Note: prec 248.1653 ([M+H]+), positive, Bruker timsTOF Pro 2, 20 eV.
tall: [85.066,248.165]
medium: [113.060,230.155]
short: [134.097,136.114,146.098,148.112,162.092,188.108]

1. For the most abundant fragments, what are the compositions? 230.155 C15H20NO+, 113.060 C6H9O2+, 85.066 C5H9O+
2. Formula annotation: C15H21NO2
3. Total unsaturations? 6
4. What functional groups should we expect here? amide; benzene ring
5. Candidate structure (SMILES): CCc1cc(NC(=O)C2(C)CCOC2)ccc1C
6. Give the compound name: N-(3-ethyl-4-methylphenyl)-3-methyloxolane-3-carboxamide
